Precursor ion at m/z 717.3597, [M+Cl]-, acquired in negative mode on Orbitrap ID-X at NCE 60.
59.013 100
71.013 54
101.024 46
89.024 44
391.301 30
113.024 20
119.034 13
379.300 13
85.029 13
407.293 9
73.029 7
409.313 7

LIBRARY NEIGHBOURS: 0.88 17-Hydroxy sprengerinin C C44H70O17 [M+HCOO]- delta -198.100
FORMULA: C36H58O12
DIAGNOSTIC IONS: 113.024 = hexuronic-acid or hexose ring fragment; 59.013 = acetate or sugar cross-ring ion
SMILES: CC1(C)CCC2(C(=O)O)C(O)CC3(C)C(=CCC4C5(C)CC(O)C(OC6OC(CO)C(O)C(O)C6O)C(CO)(CO)C5CCC43C)C2C1
